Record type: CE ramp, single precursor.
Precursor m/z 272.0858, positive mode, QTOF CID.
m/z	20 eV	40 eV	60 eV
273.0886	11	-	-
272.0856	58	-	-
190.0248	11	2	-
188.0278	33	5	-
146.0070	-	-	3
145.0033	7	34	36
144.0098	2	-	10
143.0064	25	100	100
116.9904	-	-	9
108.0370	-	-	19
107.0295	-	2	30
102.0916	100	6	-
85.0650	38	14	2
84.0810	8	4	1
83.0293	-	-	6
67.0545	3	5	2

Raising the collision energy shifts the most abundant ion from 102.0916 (C5H12NO+) to 143.0064 (C7H5ClF+).
{"adduct": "[M+H]+", "formula": "C13H15ClFNO2", "name": "2-(2-chloro-6-fluorophenyl)-N-[(oxolan-2-yl)methyl]acetamide", "smiles": "C1(CNC(=O)Cc2c(F)cccc2Cl)CCCO1"}
